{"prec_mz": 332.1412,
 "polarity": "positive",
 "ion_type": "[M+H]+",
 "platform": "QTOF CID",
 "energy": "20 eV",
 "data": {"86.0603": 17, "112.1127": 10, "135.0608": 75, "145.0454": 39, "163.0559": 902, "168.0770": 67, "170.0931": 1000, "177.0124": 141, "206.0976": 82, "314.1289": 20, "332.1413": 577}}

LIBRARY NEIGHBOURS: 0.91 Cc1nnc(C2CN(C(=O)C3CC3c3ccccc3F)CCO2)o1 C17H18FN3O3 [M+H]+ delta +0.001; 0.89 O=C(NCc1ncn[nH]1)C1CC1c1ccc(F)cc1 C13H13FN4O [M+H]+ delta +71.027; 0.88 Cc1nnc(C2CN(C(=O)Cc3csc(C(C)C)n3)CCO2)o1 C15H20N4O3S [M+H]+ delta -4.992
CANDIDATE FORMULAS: C18H22NO3P (+0.6 ppm), C17H18FN3O3 (+2.1 ppm), C15H23FNO4P (-2.9 ppm), C14H22ClF4NO (+4.0 ppm), C14H22FN3O3S (-8.1 ppm); 54 CHNOPSFCl formulas within 10 ppm
FORMULA: C17H18FN3O3
SMILES: Cc1nnc(C2CN(C(=O)C3CC3c3ccc(F)cc3)CCO2)o1
